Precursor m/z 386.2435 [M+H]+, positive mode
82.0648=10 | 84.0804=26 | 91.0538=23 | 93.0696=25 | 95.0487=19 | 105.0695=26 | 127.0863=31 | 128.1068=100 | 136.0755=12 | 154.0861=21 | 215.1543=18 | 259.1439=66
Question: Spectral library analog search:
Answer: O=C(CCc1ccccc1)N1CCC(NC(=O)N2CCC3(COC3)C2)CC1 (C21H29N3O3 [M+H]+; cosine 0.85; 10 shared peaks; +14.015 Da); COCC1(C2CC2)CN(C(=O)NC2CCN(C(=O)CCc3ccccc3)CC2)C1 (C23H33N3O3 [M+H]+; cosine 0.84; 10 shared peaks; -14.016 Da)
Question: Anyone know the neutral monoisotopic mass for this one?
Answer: 385.2365
Question: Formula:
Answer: C22H31N3O3
Question: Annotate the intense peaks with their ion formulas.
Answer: 259.1439 C15H19N2O2+; 154.0861 C8H12NO2+; 128.1068 C7H14NO+; 127.0863 C6H11N2O+; 105.0695 C8H9+; 93.0696 C7H9+; 91.0538 C7H7+; 84.0804 C5H10N+
Question: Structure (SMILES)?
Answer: O=C(CCc1ccccc1)N1CCC(NC(=O)N2CCC3(CCO3)CC2)CC1
Question: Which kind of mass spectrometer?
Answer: Orbitrap ID-X
Question: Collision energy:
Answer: stepped or merged NCE 20/30/60
